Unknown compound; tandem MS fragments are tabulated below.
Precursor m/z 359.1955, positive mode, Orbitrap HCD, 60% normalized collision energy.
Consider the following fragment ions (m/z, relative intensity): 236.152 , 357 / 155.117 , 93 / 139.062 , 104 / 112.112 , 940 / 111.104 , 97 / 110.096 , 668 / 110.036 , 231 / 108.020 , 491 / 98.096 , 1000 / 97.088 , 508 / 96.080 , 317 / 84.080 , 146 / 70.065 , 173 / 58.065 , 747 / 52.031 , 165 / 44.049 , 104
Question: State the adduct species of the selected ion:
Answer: [M+H]+
Question: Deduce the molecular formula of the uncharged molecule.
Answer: C20H26N2O4
Question: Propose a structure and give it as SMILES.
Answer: COc1ccccc1OCc1ccc(C(=O)NCC2CCCN(C)C2)o1
